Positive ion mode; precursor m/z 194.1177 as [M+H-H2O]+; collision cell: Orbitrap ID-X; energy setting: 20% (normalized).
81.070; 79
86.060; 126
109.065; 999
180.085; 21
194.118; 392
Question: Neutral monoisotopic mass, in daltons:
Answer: 211.1208
Question: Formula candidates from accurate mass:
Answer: C11H17NO3 (+0.7 ppm), C9H19F2NS (+1.7 ppm), C8H18FNO4 (-4.7 ppm), C6H18ClN5O (+4.7 ppm)
Question: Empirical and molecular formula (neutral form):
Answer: C11H17NO3
Question: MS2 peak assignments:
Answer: 109.065 C7H9O+, 86.060 C4H8NO+, 81.070 C6H9+
Question: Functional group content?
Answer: carboxylic acid; lactam
Question: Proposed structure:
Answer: O=C(O)C1CCCCC1N1CCCC1=O
